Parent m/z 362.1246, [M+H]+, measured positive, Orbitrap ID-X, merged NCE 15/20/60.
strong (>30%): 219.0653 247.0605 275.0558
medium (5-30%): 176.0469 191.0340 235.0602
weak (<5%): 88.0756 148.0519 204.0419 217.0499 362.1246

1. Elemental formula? C18H19NO7
2. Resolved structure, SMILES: COc1cc2c(C)c(CC(=O)N3CCOCC3)c(=O)oc2c(C=O)c1O
